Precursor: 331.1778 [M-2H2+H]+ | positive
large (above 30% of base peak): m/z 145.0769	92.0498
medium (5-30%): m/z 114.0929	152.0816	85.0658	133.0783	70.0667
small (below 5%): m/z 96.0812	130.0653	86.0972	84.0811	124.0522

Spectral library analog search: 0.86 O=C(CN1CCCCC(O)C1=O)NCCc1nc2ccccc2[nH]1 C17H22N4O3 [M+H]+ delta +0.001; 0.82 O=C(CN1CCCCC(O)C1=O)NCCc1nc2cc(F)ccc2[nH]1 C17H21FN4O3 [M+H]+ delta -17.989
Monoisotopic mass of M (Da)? 334.2005
Predicted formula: C17H26N4O3
Substructure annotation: amide, alcohol, tertiary amine, pyrrolidine
Structure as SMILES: Cc1noc(C2CC(O)C(CNC(=O)C34CCCN3CCC4)C2)n1
MS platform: Bruker timsTOF Pro 2
CE: 60 eV
CCS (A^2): 174.7
